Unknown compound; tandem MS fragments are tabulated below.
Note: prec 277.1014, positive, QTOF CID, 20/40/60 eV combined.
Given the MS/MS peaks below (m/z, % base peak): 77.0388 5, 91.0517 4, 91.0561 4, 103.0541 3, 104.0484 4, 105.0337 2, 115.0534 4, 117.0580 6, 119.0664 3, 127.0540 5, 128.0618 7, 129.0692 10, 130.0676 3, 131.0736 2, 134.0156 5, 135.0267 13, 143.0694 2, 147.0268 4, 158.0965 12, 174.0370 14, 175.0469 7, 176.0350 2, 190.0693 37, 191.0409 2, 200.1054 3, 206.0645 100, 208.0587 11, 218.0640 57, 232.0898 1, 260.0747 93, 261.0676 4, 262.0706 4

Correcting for [M+H]+, the parent compound comes out at 277.1014 - 1.0073 = 276.0941 Da.
Mass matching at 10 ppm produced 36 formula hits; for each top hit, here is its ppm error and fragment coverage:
C9H11F3N6O -1.9 ppm, 89%
C14H16N2O2S +3.2 ppm, 93%
C11H14F2N2O4 +7.1 ppm, 84%
C7H13FN8OS +8.8 ppm, 93%
Coverage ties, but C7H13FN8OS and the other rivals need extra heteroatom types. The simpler C14H16N2O2S is right (+3.2 ppm; RDBE 8).
Assigned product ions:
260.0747 C14H14NO2S+, loss of ammonia (H3N)
218.0640 C12H12NOS+, loss of C2H5NO
206.0645 C11H12NOS+, loss of C3H5NO
190.0693 C11H12NS+, loss of C3H5NO2
174.0370 C10H8NS+, loss of C4H9NO2
Fragment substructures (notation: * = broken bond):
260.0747 *C(=O)CCn1c(-c2ccccc2)c(CC)sc1=O
218.0640 *Cn1c(-c2ccccc2)c(CC)sc1=O
206.0645 *n1c(-c2ccccc2)c(CC)sc1=O
Match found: C14H16N2O2S / CCc1sc(=O)n(CCC(N)=O)c1-c1ccccc1
